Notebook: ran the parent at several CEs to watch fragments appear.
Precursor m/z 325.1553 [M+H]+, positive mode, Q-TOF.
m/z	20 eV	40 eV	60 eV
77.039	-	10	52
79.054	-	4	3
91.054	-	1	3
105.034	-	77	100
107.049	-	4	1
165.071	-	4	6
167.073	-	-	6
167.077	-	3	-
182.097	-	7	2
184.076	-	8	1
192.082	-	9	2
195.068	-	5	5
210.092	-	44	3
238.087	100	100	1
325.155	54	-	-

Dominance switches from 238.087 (C15H12NO2+) to 105.034 (C7H5O+) across the collision energy range.
formula: C19H20N2O3
smiles: COC1CN(C(=O)c2ccc(C)c(NC(=O)c3ccccc3)c2)C1
